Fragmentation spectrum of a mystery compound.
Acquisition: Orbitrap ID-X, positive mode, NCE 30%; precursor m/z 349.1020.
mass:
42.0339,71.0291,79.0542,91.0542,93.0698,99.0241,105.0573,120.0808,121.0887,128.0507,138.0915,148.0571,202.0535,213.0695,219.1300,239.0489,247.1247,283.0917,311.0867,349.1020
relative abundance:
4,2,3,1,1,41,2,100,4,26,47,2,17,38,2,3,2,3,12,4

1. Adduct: [M+H]+
2. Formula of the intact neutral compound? C14H18F2N2O4S
3. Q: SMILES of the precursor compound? CN(C)c1cccc(S(=O)(=O)N2CCC(F)(F)C(C(=O)O)C2)c1
